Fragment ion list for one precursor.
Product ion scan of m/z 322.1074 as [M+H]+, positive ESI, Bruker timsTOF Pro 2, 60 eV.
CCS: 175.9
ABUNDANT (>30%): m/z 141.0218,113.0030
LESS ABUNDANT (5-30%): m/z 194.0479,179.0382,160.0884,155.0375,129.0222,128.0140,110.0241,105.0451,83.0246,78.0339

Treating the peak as [M+H]+ leaves a neutral of 322.1074 - 1.0073 = 321.1001 Da.
Taking C14H16ClN5O2 from the 63 candidates at 10 ppm (+2.7 ppm error, RDBE 9).
Main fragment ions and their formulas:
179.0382 C9H8ClN2+, loss of C5H9N3O2
141.0218 C6H6ClN2+, loss of C8H11N3O2
129.0222 C5H6ClN2+, loss of C9H11N3O2
83.0246 C3H3N2O+, loss of C11H14ClN3O
78.0339 C5H4N+, loss of C9H13ClN4O2
Rough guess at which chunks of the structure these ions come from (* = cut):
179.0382 *C1(*)CCN(c2ccncc2Cl)C1
129.0222 *N(*)c1ccncc1Cl
83.0246 *c1nc(C)no1
78.0339 *c1ccncc1*
The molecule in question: N-[1-(3-chloropyridin-4-yl)-3-(3-methyl-1,2,4-oxadiazol-5-yl)pyrrolidin-3-yl]acetamide (C14H16ClN5O2), SMILES N1(c2ccncc2Cl)CCC(NC(C)=O)(c2nc(C)no2)C1.
